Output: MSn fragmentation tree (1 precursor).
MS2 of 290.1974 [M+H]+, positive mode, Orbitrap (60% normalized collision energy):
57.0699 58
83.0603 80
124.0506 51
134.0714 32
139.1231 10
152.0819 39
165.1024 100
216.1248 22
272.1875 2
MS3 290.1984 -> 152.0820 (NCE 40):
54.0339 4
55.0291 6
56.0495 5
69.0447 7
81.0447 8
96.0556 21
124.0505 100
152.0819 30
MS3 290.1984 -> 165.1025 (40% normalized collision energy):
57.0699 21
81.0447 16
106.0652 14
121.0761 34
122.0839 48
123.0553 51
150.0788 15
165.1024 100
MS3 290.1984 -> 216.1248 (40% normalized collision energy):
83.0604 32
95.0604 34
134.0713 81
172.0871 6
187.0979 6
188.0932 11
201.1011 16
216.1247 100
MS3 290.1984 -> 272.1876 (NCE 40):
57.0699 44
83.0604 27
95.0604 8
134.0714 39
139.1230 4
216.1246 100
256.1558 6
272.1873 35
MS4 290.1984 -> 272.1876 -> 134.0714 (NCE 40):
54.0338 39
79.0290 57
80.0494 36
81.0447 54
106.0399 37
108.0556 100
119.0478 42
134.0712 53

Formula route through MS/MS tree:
C15H24N5O+ -(C8H14N2)-> C7H10N3O+
C15H24N5O+ -(C6H11N3)-> C9H13N2O+
C15H24N5O+ -(C4H10O)-> C11H14N5+
C15H24N5O+ -(H2O)-> C15H22N5+ -(C8H14N2)-> C7H8N3+
What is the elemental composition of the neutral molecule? C15H23N5O
Proposed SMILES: CCc1[nH]nc(NC(=O)c2cc(C(C)(C)C)nn2C)c1C
